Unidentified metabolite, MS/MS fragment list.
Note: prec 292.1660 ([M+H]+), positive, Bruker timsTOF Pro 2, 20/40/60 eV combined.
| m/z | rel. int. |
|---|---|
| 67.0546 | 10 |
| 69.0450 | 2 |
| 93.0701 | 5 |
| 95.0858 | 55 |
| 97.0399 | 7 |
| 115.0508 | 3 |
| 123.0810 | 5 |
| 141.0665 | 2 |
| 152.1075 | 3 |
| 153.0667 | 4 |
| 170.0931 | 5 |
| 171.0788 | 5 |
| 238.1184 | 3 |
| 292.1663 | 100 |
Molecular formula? C15H21N3O3. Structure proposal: Cc1noc(COC2CN(C(=O)C3CC=CCC3C)C2)n1.
